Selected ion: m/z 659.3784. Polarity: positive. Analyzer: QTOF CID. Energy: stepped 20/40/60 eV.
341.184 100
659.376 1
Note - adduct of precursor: [2M+Na]+. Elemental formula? C18H26N2O3. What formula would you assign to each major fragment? 341.184 C18H26N2NaO3+.
